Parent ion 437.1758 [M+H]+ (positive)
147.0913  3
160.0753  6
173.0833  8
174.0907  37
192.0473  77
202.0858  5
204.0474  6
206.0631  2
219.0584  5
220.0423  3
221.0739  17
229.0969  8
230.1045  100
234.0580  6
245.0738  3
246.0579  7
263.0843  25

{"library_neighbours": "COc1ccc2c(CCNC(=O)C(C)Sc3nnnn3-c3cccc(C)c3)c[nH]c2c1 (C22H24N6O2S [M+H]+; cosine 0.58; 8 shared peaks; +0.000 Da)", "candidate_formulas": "C22H24N6O2S (+0.9 ppm), C19H25FN6O3S (-1.8 ppm), C14H28F3N4O6P (-3.1 ppm), C17H24F4N6OS (+3.9 ppm), C16H32ClF2N2O5P (-4.6 ppm); 103 CHNOPSFCl formulas within 5 ppm", "formula": "C22H24N6O2S", "smiles": "CCc1ccccc1-n1nnnc1SCC(=O)NCCc1c[nH]c2cc(OC)ccc12", "name": "2-[1-(2-ethylphenyl)tetrazol-5-yl]sulfanyl-N-[2-(6-methoxy-1H-indol-3-yl)ethyl]acetamide", "instrument": "Orbitrap ID-X", "collision_energy": "NCE 20%"}
